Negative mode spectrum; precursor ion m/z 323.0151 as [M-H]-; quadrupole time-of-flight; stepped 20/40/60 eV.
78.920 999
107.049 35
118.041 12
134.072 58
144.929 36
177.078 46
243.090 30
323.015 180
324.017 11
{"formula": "C12H13BrN4O2", "fragments": "177.078 C8H9N4O-, 144.929 C4H2BrO-, 134.072 C7H8N3-, 78.920 Br-", "groups": "amide, piperidine, furan, aryl bromide", "smiles": "O=C(c1ccoc1Br)N1CCCCC1c1nc[nH]n1"}
